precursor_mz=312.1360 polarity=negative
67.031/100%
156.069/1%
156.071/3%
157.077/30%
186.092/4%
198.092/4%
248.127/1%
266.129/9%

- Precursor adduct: [M-H]-
- What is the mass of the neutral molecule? 313.1426
- Formulas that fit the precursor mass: C17H19N3O3 (+2.0 ppm), C16H24ClNO3 (-3.8 ppm), C12H28ClN3S2 (+6.3 ppm); 35 CHNOPSFCl formulas within 10 ppm
- Molecular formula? C17H19N3O3
- Which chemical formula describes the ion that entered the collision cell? C17H18N3O3-
- Main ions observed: 266.129 C16H16N3O-, 198.092 C13H12NO-, 186.092 C12H12NO-, 157.077 C10H9N2-, 67.031 C3H3N2-
- Resolved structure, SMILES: O=C(c1ccc(Cn2ccnc2)cc1)N1CCCCC1C(=O)O
- Which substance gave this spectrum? 1-{4-[(1H-imidazol-1-yl)methyl]benzoyl}piperidine-2-carboxylic acid
- MS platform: Bruker timsTOF Pro 2
- Which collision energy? 40 eV
- Collision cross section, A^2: 183.7
